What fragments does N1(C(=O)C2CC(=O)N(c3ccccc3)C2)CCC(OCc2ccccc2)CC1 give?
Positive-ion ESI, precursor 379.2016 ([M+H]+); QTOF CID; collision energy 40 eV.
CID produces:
Dominant, above 30% of base peak: 91.0546 [C7H7+], 106.0657 [C7H8N+], 196.1126 [C14H14N+] | Intermediate, 5-30%: 84.0810 [C5H10N+], 118.0657 [C8H8N+], 184.0977 [C9H14NO3+], 271.1449 [C16H19N2O2+], 274.1455 [C16H20NO3+]
Collision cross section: 186.8
